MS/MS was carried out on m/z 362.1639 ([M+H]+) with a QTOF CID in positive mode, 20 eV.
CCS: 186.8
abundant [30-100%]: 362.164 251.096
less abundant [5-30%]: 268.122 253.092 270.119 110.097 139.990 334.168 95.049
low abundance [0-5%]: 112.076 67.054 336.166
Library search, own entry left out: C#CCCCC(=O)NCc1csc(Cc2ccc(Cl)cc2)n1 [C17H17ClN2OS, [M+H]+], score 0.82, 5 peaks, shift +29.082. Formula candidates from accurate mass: C13H28FNO7S (-1.2 ppm), C19H24ClN3O2 (+2.5 ppm), C13H25F2NO8 (+5.0 ppm), C9H28ClN9S2 (-8.7 ppm); 68 CHNOPSFCl formulas within 10 ppm. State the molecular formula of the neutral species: C19H24ClN3O2. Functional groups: amide; pyridine; aryl chloride. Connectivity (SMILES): O=C(c1ccncc1Cl)N1CCCCCC(NC(=O)C2CC23CC3)C1.
